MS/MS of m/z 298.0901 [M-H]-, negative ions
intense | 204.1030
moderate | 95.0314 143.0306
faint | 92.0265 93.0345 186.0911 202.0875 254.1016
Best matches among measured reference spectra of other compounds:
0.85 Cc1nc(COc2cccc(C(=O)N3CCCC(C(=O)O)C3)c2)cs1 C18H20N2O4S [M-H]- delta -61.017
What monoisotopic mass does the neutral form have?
299.0969
Which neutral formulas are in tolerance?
C14H15F2NO4 (+1.5 ppm), C11H23Cl2N3S (-5.3 ppm), C12H12F3N5O (-6.7 ppm), C9H18FN3O5S (+7.5 ppm); 39 CHNOPSFCl formulas within 10 ppm
Neutral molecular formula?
C14H15F2NO4
Key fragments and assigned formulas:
204.1030 C12H14NO2-; 186.0911 C12H12NO-; 92.0265 C6H4O-
SMILES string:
c1(OC(F)F)cccc(C(=O)N2CCC(C(=O)O)CC2)c1
Which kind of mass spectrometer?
Bruker timsTOF Pro 2
CE:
40 eV
CCS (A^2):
162.9
